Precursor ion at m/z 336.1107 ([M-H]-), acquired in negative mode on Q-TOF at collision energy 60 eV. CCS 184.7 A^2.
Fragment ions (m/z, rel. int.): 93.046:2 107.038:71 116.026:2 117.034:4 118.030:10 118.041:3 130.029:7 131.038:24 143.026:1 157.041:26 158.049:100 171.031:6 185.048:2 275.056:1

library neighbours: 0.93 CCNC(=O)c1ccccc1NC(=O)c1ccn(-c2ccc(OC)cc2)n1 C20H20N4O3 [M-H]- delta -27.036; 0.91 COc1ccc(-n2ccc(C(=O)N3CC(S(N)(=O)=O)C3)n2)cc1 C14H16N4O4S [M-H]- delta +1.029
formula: C17H15N5O3
smiles: c1cc(OC)ccc1-n1ccc(C(=O)Nc2cnccc2C(N)=O)n1
name: 3-[1-(4-methoxyphenyl)-1H-pyrazole-3-amido]pyridine-4-carboxamide
